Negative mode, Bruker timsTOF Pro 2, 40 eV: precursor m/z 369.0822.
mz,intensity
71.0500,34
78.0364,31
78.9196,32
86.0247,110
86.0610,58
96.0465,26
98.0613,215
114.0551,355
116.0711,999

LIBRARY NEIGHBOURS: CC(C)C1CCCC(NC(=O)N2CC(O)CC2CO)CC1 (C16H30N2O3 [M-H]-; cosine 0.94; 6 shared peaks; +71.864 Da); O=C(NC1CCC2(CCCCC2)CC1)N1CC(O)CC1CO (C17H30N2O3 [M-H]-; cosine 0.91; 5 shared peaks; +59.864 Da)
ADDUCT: [M-H]-
NEUTRAL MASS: 370.0892
FORMULA: C16H23BrN2O3
DIAGNOSTIC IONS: 78.9196 = bromide
SMILES: CC(CCc1ccc(Br)cc1)NC(=O)N1CC(O)CC1CO
